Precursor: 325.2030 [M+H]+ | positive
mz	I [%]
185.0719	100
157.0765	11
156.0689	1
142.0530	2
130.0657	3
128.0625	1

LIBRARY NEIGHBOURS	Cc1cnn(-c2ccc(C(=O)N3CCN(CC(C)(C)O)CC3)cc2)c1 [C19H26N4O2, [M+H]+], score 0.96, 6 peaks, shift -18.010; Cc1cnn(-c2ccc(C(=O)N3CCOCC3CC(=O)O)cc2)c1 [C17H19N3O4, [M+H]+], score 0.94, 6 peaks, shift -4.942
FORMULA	C19H24N4O
FRAGMENTS	185.0719 C11H9N2O+; 157.0765 C10H9N2+
GROUPS	amide, tertiary amine, benzene ring, pyrrolidine, pyrazole
SMILES	Cc1cnn(-c2ccc(C(=O)NCC3CCN(C4CC4)C3)cc2)c1
NAME	N-[(1-cyclopropylpyrrolidin-3-yl)methyl]-4-(4-methyl-1H-pyrazol-1-yl)benzamide
INSTRUMENT	Bruker timsTOF Pro 2
COLLISION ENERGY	40 eV
CCS	185.3
